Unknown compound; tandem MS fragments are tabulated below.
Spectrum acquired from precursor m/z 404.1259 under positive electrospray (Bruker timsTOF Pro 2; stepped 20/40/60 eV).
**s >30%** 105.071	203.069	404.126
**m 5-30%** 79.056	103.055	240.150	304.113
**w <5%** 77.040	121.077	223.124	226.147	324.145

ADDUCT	[M+H]+
FORMULA	C17H20F3N3O3S
SMILES	C1CCn2cc(S(=O)(=O)NCc3cccc(COCC(F)(F)F)c3)nc2C1
